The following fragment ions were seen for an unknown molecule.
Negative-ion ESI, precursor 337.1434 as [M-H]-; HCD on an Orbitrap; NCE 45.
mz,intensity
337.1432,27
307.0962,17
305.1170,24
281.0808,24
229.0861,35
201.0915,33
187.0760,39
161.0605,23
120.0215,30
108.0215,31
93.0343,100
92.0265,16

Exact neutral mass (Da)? 338.1518. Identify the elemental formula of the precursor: C21H21O4-. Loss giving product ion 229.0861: C7H8O. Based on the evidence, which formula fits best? C21H22O4. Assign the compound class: Linear 1,3-diarylpropanoids / Chalcones and dihydrochalcones. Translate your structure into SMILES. C=CC(C)(C)c1cc(C=CC(=O)c2ccc(OC)cc2)c(O)cc1O.
